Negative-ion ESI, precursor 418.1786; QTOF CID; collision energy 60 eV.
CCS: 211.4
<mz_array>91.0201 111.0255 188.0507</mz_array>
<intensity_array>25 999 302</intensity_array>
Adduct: [M+HCOO]-
Formula: C20H24FN3O3
Rdbe: 10
Smiles: CC1(C)CC(NC(=O)NCc2ccc(Oc3ccc(F)cc3)nc2)CCO1
